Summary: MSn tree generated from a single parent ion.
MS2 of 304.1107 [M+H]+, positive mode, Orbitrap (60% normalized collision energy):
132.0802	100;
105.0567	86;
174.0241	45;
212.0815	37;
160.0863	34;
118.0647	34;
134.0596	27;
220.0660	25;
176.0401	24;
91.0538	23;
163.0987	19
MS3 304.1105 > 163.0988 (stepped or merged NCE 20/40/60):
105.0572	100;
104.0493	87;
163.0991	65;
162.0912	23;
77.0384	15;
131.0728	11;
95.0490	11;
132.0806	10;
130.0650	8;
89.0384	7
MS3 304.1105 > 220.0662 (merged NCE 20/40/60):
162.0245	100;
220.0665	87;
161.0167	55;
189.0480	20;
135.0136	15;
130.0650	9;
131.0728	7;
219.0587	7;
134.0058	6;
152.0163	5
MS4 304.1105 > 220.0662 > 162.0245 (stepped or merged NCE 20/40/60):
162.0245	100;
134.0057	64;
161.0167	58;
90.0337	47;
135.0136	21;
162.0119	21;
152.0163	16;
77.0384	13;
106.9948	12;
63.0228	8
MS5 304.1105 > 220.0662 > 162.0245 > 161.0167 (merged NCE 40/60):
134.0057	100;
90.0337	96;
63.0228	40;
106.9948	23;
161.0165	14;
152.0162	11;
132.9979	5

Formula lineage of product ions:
C15H18N3O2S+ -(C5H5N2OS)-> C10H13NO+
{"formula": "C15H17N3O2S", "smiles": "c1cc(N2CCOCC2)ccc1Oc1ccnc(SC)n1"}
